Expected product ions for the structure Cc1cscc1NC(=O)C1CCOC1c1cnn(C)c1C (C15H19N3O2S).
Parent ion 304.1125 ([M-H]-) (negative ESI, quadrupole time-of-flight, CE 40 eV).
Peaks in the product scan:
# DOMINANT, >30%
112.023
# INTERMEDIATE, 5-30%
67.019,135.093,138.002,274.099
# MINOR, <5%
123.056,146.049,180.046,180.052,304.114
Ion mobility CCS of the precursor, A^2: 173.2
